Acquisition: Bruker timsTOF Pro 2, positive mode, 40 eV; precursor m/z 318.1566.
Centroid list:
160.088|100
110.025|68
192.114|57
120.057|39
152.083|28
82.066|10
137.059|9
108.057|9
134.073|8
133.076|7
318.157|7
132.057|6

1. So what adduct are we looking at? [M+H]+
2. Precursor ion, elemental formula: C15H20N5O3+
3. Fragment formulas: 192.114 C10H14N3O+, 160.088 C9H10N3+, 110.025 C5H4NO2+
4. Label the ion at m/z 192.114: C10H14N3O+
5. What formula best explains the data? C15H19N5O3
6. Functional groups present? amide, methoxy, aniline nitrogen, pyrrolidine, pyrimidine
7. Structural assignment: COC1CC(CNC(=O)c2ncoc2C)N(c2ccncn2)C1
